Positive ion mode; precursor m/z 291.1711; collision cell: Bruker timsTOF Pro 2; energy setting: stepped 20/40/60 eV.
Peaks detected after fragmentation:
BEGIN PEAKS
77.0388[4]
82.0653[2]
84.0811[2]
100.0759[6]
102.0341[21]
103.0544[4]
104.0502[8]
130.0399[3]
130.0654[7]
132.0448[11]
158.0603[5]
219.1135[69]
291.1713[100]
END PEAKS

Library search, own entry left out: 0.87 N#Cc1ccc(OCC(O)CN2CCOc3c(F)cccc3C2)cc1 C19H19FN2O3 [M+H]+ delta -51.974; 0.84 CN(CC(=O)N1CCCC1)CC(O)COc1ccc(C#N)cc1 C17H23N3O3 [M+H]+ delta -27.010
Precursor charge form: [M+H]+
Determine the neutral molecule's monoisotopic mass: 290.1630
Anyone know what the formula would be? C16H22N2O3
Any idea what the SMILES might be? CC1(C)COCCN1CC(O)COc1ccc(C#N)cc1
